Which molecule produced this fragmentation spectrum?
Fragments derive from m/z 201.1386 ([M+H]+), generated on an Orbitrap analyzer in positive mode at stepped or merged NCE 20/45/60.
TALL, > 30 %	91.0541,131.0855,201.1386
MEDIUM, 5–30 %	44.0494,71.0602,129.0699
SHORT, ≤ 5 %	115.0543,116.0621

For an [M+H]+ ion, the uncharged species has mass 201.1386 - 1.0073 = 200.1313 Da.
With 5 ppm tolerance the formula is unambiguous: C13H16N2 (-0.1 ppm, RDBE 7).
My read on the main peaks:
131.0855 C10H11+, loss of C3H6N2
129.0699 C10H9+, loss of C3H8N2
91.0541 C7H7+, loss of C6H10N2; benzyl/tropylium
71.0602 C3H7N2+, loss of C10H10
44.0494 C2H6N+, loss of C11H11N
Bond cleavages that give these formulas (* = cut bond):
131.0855 *C1CCCc2ccccc21
129.0699 *C1CCCc2ccccc21
91.0541 *Cc1ccccc1*
71.0602 *C1=NCCN1
Taken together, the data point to Lopac-T-4264 (C13H16N2; c1ccc2c(c1)CCCC2C1=NCCN1).
